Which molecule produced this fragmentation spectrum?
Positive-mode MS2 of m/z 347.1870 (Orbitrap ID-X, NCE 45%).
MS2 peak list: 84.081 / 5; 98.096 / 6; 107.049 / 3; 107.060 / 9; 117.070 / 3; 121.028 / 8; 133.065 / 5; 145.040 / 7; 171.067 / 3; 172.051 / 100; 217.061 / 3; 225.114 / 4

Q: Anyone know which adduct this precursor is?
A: [M+H]+
Q: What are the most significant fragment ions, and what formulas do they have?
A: 172.051 C9H6N3O+; 98.096 C6H12N+; 84.081 C5H10N+
Q: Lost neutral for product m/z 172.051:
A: C12H17N
Q: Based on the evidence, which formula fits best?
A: C21H22N4O
Q: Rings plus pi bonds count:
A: 13
Q: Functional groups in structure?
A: amide, benzene ring, piperidine
Q: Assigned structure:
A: CC1(c2ccccc2)CCN(C(=O)c2ccc(-n3cncn3)cc2)CC1
